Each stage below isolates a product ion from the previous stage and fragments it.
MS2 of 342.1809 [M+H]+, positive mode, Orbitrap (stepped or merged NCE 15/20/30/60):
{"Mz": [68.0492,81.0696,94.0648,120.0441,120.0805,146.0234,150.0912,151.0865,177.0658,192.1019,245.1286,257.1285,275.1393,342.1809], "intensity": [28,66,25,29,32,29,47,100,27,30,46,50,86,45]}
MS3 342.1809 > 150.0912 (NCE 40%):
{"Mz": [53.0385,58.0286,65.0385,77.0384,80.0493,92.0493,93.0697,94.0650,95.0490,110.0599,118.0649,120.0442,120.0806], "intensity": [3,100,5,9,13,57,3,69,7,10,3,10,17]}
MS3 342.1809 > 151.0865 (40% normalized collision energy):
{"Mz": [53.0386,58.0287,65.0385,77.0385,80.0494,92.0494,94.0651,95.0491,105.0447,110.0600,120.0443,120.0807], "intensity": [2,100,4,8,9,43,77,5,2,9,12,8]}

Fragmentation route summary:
C19H24N3O3+ -(C10H12N2O2)-> C9H12NO+
C19H24N3O3+ -(C11H13NO2)-> C8H11N2O+
- Write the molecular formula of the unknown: C19H23N3O3
- Structural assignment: CNC(=O)c1cccc(NC(=O)CC2(n3cccc3)CCOCC2)c1
